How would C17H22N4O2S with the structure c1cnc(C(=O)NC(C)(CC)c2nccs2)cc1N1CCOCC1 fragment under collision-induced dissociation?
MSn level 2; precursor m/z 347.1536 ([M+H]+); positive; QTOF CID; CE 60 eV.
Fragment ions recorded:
80.050 6 C5H6N+
86.006 10 C3H4NS+
92.050 12
98.006 100
99.014 49
100.002 6
100.021 8
106.065 6
107.068 9
112.022 24 C5H6NS+
119.061 7 C7H7N2+
124.022 18 C6H6NS+
125.030 63 C6H7NS+
135.092 8 C8H11N2+
140.053 94 C7H10NS+
163.087 100 C9H11N2O+
